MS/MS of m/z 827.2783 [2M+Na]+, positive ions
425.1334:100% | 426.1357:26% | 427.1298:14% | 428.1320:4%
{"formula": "C21H26N2O2S2", "precursor_ion": "C42H52N4NaO4S4+", "rdbe": "10", "instrument": "Bruker timsTOF Pro 2", "collision_energy": "60 eV", "ccs": "280.0"}
